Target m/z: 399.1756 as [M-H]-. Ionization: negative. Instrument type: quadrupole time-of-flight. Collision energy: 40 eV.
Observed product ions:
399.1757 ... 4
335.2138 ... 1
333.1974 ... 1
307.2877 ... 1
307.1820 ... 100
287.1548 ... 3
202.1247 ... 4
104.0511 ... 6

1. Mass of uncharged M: 400.1821
2. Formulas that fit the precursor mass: C22H28N2O3S (+2.0 ppm), C21H31Cl2FN2 (-4.9 ppm), C12H23F3N8O4 (+8.6 ppm); 105 CHNOPSFCl formulas within 10 ppm
3. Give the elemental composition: C22H28N2O3S
4. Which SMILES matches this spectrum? CC(C)c1cccc(C(C)C)c1NC(=O)c1ccc(N2CCCS2(=O)=O)cc1
